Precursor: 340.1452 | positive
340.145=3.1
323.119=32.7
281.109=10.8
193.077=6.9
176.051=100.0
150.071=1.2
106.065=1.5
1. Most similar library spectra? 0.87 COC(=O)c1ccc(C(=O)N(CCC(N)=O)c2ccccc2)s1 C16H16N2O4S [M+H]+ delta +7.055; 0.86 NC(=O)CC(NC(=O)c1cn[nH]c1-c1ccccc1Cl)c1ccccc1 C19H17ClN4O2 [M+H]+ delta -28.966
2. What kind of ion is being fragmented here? [M+H]+
3. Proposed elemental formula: C19H18FN3O2
4. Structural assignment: Cn1cc(C(=O)NC(CC(N)=O)c2ccccc2)c2cc(F)ccc21
5. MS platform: Orbitrap ID-X
6. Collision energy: NCE 15
